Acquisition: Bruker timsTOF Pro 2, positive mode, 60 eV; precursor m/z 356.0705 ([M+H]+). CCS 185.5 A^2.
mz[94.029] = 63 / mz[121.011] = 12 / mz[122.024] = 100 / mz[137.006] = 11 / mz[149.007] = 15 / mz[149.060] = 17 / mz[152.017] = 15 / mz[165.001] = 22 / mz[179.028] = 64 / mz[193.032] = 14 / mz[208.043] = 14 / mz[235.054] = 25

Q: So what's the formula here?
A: C17H13N3O4S
Q: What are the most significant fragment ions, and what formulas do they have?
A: 235.054 C11H11N2O2S+, 179.028 C8H7N2OS+, 122.024 C6H4NO2+, 94.029 C5H4NO+
Q: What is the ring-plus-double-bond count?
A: 13
Q: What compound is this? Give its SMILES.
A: O=C(Nc1nc(-c2ccc3c(c2)OCCO3)cs1)c1ccc(=O)[nH]c1
